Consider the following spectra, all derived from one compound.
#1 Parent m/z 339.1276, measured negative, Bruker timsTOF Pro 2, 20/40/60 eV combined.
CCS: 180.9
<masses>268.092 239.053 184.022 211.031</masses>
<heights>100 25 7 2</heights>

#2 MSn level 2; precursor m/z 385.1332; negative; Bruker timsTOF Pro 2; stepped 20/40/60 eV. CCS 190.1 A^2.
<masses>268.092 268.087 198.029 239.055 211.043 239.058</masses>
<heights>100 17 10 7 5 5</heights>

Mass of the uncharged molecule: 340.1349 from 339.1276 as [M-H]-; 340.1350 from 385.1332 as [M+HCOO]-.
Q: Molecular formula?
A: C18H20N4OS
Q: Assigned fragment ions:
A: from the [M-H]- precursor, 268.092 C15H14N3S-
Q: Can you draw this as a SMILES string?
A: C(C)NC(=O)CN(CC)c1ncnc2sc(-c3ccccc3)cc12
Q: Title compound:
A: N-ethyl-2-[ethyl({6-phenylthieno[2,3-d]pyrimidin-4-yl})amino]acetamide
